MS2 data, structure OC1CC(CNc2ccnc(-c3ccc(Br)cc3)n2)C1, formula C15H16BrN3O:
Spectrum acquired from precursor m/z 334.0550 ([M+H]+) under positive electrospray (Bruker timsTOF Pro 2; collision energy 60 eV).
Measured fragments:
69.0453   0.38 / 103.0422   0.20 / 181.9608   1.00 / 205.9609   0.12 / 232.9713   0.39 "C10H6BrN2+" / 249.9975   0.37 "C10H9BrN3+" / 290.0294   0.22 "C13H13BrN3+".
Collision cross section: 173.2
